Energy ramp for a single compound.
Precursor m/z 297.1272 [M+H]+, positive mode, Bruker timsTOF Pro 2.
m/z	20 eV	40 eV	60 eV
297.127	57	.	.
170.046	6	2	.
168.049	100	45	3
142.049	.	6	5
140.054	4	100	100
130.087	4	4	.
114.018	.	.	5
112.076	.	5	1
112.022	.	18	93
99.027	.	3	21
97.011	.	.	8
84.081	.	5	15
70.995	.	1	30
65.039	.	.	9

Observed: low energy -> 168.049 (C8H10NOS+) base peak; high energy -> 140.054 (C7H10NS+) base peak.
Q: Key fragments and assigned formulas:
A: 168.049 C8H10NOS+; 140.054 C7H10NS+; 112.022 C5H6NS+; 84.081 C5H10N+
Q: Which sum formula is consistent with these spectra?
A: C14H20N2O3S
Q: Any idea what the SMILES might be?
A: Cc1nc(CCCC(=O)N2CCCC(C(=O)O)C2)cs1
